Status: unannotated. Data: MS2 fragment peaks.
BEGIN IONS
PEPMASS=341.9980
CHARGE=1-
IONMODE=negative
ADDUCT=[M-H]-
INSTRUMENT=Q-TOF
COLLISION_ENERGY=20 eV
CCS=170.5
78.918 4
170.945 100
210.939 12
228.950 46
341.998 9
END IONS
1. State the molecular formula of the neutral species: C13H14BrNO5
2. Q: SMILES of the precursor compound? O=C(O)C1COCCN1C(=O)COc1cccc(Br)c1
